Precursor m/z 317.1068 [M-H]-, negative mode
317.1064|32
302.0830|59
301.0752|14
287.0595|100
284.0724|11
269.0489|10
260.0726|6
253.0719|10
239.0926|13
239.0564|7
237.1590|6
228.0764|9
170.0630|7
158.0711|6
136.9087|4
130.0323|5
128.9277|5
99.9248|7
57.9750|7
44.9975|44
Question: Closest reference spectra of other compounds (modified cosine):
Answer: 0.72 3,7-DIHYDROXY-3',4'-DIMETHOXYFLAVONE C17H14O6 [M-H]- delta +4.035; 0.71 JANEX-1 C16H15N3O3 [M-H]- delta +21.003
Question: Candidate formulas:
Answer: C12H24F2O3S2 (+1.8 ppm), C15H18N4O2S (-3.1 ppm), C14H23Cl2F3 (+3.7 ppm), C8H23N4O5PS (+4.4 ppm), C12H20Cl2N6 (+4.5 ppm); 29 CHNOPSFCl formulas within 5 ppm
Question: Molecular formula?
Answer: C15H18N4O2S
Question: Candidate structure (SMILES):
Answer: COc1ccc(NC(C)=O)cc1Nc1nc(SC)ncc1C
Question: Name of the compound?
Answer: N-(4-methoxy-3-{[5-methyl-2-(methylsulfanyl)pyrimidin-4-yl]amino}phenyl)acetamide
Question: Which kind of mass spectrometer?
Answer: Orbitrap ID-X
Question: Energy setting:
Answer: NCE 30%
